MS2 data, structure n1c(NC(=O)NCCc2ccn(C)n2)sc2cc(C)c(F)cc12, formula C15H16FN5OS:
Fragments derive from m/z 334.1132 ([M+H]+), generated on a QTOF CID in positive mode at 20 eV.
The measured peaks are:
STRONG (> 30 %) at m/z 209.0185 [C9H6FN2OS+] 126.1031 [C6H12N3+].
MEDIUM (5–30 %) at m/z 183.0392 [C8H8FN2S+] 152.0825 [C7H10N3O+] 109.0763 [C6H9N2+].
WEAK (≤ 5 %) at m/z 334.1133 [C15H17FN5OS+] 211.0156.
CCS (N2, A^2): 178.8
